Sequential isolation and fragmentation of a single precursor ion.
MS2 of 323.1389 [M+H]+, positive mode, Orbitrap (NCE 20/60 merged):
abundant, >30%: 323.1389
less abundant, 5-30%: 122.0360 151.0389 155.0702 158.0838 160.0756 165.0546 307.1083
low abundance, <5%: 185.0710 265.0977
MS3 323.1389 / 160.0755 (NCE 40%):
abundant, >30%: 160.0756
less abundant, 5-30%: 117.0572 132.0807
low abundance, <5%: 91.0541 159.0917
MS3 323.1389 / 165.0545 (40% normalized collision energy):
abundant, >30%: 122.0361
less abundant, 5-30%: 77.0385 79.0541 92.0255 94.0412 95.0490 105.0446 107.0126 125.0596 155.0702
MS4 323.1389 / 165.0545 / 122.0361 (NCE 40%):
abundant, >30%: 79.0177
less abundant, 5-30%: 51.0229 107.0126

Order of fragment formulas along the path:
C19H19N2O3+, minus C10H10N2 gives C9H9O3+, minus C2H3O gives C7H6O2+
Determine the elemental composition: C19H18N2O3. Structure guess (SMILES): COc1cc(OC)cc(C(=O)Nc2cccc3nc(C)ccc23)c1.
